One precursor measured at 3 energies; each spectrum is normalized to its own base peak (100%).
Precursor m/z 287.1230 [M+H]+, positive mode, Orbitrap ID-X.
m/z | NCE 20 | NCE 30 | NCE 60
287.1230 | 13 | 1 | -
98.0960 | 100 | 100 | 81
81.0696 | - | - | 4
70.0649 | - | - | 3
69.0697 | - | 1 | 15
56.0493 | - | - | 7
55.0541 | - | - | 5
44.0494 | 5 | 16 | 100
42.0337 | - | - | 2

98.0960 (C6H12N+) is most intense at low collision energy but is overtaken by 44.0494 (C2H6N+) at high collision energy.
{"fragments": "98.0960 C6H12N+; 69.0697 C5H9+; 44.0494 C2H6N+", "formula": "C13H19FN2O2S", "smiles": "CN(C1CCCNCC1)S(=O)(=O)c1cccc(F)c1"}
